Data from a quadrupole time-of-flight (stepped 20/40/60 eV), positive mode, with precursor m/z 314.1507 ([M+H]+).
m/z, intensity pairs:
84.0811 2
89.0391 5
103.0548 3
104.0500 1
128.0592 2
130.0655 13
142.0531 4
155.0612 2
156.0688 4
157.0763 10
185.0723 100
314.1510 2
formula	C17H19N3O3
smiles	Cc1cc(C(=O)N2CCCC2(C)C(=O)O)ccc1-n1cccn1
